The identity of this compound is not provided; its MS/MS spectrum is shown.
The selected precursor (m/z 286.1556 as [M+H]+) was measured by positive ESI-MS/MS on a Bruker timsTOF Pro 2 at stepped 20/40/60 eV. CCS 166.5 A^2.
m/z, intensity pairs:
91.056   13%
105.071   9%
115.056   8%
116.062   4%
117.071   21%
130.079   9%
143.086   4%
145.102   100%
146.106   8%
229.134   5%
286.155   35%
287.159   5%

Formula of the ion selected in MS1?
C16H20N3O2+
What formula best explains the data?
C16H19N3O2
List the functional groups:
amide; benzene ring
Structure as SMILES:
CNC(=O)Cc1noc(C2(C)CCCc3ccccc32)n1
